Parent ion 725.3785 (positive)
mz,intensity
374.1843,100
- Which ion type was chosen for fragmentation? [2M+Na]+
- Which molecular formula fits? C21H25N3O2
- Main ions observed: 374.1843 C21H25N3NaO2+
- MS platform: Bruker timsTOF Pro 2
- CE: 40 eV
- CCS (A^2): 273.2
